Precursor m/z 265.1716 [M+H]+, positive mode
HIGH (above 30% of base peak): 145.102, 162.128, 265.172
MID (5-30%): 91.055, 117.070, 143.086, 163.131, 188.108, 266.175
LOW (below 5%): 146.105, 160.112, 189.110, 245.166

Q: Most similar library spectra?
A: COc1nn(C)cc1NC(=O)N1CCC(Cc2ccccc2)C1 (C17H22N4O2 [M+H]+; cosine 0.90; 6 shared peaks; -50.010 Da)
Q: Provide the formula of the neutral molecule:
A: C15H21FN2O
Q: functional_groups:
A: urea; benzene ring; pyrrolidine
Q: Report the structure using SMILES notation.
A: O=C(NCCCF)N1CCC(Cc2ccccc2)C1
Q: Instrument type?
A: Bruker timsTOF Pro 2
Q: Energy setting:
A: 20 eV
Q: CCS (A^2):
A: 162.2
